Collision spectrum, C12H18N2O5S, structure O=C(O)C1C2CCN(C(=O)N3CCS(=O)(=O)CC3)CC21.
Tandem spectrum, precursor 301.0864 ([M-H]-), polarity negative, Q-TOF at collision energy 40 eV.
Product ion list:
63.962 2 = O2S-
78.986 59 = CH3O2S-
90.986 12 = C2H3O2S-
94.066 8 = C6H8N-
95.049 2 = C6H7O-
105.001 3 = C3H5O2S-
122.059 9
138.055 9 = C7H8NO2-
140.072 100 = C7H10NO2-
165.104 48 = C9H13N2O-
183.078 73 = C8H11N2O3-
195.078 13 = C9H11N2O3-
209.091 4
Collision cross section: 174.9
